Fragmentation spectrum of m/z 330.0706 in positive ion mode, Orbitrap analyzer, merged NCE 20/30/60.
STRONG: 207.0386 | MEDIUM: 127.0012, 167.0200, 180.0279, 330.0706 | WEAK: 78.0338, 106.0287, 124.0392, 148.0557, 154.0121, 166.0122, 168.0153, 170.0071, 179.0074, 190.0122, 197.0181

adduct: [M+H]+
neutral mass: 329.0634
precursor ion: C16H13FN3O2S+
formula: C16H12FN3O2S
groups: ester, aniline nitrogen, benzene ring, pyridine, thiazole, aryl fluoride
smiles: O=C(OC1CN(c2nc3ccc(F)cc3s2)C1)c1cccnc1
